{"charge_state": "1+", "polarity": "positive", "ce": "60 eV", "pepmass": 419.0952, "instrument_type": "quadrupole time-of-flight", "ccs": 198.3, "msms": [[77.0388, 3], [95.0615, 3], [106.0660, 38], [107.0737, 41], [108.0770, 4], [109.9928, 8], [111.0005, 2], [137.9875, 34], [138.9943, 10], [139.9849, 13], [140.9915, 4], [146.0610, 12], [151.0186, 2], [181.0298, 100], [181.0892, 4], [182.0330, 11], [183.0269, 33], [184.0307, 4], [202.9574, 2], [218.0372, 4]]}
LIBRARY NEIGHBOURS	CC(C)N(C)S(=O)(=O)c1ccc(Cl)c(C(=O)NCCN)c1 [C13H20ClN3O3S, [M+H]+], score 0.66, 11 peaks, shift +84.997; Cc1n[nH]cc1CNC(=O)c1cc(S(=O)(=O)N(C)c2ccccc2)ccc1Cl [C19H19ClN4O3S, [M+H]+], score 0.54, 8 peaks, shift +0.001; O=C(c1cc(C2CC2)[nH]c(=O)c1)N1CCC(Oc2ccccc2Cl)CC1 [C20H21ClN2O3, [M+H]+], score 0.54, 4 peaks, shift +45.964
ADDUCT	[M+H]+
CANDIDATE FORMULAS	C15H20FN4O5PS (+0.8 ppm), C19H19ClN4O3S (+3.1 ppm), C19H24ClFO3S2 (+9.5 ppm); 270 CHNOPSFCl formulas within 10 ppm
FORMULA	C19H19ClN4O3S
SMILES	CN(c1ccccc1)S(=O)(=O)c1ccc(Cl)c(C(=O)NCCn2cccn2)c1
